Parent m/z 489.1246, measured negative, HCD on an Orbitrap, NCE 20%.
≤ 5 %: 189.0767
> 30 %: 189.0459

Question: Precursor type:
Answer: [M+HCOO]-
Question: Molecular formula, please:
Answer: C21H21FN4O4S
Question: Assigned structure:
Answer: CN(C)S(=O)(=O)c1ccc(C(=O)NCCOc2ccc(-c3ccc(F)cc3)nn2)cc1
